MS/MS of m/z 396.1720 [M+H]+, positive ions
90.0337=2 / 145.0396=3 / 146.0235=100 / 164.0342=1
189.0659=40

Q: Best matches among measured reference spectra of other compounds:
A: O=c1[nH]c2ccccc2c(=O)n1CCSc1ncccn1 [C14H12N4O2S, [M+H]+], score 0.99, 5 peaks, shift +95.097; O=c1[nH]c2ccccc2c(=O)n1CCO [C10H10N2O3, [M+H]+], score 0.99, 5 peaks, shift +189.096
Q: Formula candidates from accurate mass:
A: C22H22FN3O3 (+0.5 ppm), C11H25ClF3N7O3 (-3.1 ppm), C12H28F2N3O7P (+3.6 ppm); 50 CHNOPSFCl formulas within 5 ppm
Q: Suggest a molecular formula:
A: C22H22FN3O3
Q: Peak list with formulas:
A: 189.0659 C10H9N2O2+; 146.0235 C8H4NO2+; 145.0396 C8H5N2O+
Q: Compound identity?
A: Ketanserin
Q: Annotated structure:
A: O=C(c1ccc(F)cc1)C1CCN(CCn2c(=O)[nH]c3ccccc3c2=O)CC1
Q: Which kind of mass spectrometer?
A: Orbitrap ID-X
Q: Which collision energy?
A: NCE 60
